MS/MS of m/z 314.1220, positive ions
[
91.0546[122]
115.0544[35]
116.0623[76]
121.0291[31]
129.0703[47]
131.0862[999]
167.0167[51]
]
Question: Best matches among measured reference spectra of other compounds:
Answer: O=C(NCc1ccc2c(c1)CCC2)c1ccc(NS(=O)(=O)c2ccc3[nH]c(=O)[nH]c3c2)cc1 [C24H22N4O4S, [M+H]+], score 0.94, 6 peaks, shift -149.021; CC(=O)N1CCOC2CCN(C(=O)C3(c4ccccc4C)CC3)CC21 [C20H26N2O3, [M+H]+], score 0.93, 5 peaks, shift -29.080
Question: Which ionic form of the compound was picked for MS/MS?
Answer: [M+H]+
Question: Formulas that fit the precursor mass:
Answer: C13H14F3N5O (-1.0 ppm), C18H19NO2S (+3.4 ppm), C10H15F4N5O2 (-4.7 ppm), C13H19F4NOS (+7.6 ppm); 38 CHNOPSFCl formulas within 10 ppm
Question: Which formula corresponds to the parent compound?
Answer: C18H19NO2S
Question: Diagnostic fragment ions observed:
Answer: 91.0546 = benzyl/tropylium
Question: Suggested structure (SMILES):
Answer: O=C(NCc1ccc2c(c1)CCC2)c1ccc(S(C)=O)cc1
Question: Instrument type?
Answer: Bruker timsTOF Pro 2
Question: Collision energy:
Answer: 40 eV
Question: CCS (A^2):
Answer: 182.2
